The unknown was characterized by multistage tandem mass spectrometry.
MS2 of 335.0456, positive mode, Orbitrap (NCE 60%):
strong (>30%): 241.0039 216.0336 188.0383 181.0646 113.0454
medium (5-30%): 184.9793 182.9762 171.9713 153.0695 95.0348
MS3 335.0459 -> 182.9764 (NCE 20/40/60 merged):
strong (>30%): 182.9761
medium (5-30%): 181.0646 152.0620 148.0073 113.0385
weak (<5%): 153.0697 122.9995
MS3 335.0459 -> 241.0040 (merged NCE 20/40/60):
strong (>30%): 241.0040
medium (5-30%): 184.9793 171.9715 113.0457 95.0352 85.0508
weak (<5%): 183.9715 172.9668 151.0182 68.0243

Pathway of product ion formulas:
C15H13Cl2N4O+ -(C6H8N4O)-> C9H5Cl2+
C15H13Cl2N4O+ -(C6H6O)-> C9H7Cl2N4+
{"adduct": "[M+H]+", "formula": "C15H12Cl2N4O", "name": "5-(3,4-dichlorophenyl)-7-(2-furyl)-4,5,6,7-tetrahydro[1,2,4]triazolo[1,5-a]pyrimidine", "smiles": "Clc1ccc(C2CC(c3ccco3)n3ncnc3N2)cc1Cl"}
